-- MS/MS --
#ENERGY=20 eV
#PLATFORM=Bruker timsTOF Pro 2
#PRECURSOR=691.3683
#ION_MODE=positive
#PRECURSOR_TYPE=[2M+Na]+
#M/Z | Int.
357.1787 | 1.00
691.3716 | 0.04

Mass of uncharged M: 334.1893
Formula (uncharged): C18H26N2O4
